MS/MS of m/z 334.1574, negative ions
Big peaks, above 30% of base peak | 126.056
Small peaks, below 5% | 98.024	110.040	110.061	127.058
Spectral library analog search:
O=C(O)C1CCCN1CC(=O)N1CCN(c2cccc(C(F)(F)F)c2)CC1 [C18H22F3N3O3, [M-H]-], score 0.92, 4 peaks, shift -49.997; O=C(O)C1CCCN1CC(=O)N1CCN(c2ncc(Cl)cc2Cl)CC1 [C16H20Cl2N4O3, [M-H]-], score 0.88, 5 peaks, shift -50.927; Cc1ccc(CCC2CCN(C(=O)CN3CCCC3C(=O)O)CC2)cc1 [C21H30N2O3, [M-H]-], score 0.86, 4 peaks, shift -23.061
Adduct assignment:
[M-H]-
Give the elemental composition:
C17H22FN3O3
What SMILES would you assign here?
O=C(O)C1CCCN1CC(=O)N1CCN(c2ccccc2F)CC1
MS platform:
Bruker timsTOF Pro 2
CE:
40 eV
Collision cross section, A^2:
191.5
